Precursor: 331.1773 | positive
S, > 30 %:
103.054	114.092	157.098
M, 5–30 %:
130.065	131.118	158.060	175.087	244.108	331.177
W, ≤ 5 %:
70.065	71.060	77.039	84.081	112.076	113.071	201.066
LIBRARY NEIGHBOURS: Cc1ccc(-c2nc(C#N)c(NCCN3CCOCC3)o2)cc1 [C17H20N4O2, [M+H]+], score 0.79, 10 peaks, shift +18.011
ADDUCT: [M+H]+
CANDIDATE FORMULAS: C17H22N4O3 (+2.5 ppm), C9H26N6O5S (+4.5 ppm), C12H28F2N4S2 (-7.0 ppm); 39 CHNOPSFCl formulas within 10 ppm
FORMULA: C17H22N4O3
FRAGMENTS: 158.060 C10H8NO+, 157.098 C7H13N2O2+, 114.092 C6H12NO+
DIAGNOSTIC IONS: 77.039 = phenyl
SMILES: O=C(NCCN1CCOCC1)NCc1coc(-c2ccccc2)n1
INSTRUMENT: Bruker timsTOF Pro 2
COLLISION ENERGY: stepped 20/40/60 eV
CCS: 180.0
